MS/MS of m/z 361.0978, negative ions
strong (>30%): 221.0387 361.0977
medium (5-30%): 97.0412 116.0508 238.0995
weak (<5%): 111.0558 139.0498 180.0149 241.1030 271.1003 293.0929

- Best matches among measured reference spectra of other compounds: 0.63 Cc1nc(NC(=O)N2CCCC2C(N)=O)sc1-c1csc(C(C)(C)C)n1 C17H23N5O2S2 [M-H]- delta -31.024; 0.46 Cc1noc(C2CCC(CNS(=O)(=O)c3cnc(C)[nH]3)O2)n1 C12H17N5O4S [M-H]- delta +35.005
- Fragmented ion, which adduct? [M-H]-
- So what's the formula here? C16H18N4O4S
- What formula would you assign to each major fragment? 221.0387 C10H9N2O2S-, 116.0508 C8H6N-, 97.0412 C4H5N2O-
- Can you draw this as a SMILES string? c1(CC)nnc(C2CN(S(=O)(=O)Cc3cccc(C#N)c3)CCO2)o1
- Instrument: Bruker timsTOF Pro 2
- CE: stepped 20/40/60 eV
- CCS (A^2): 192.8
